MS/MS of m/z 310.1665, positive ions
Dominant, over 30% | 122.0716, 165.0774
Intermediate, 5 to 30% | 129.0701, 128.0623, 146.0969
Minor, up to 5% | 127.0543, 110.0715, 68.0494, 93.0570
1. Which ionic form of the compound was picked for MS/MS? [M+H]+
2. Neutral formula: C17H19N5O
3. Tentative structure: O=C(NCc1nnc2n1CCC2)N1CC=C(c2ccccc2)C1
4. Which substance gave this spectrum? 3-phenyl-N-({5H,6H,7H-pyrrolo[2,1-c][1,2,4]triazol-3-yl}methyl)-2,5-dihydro-1H-pyrrole-1-carboxamide
5. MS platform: Bruker timsTOF Pro 2
6. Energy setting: 40 eV
7. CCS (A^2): 181.9
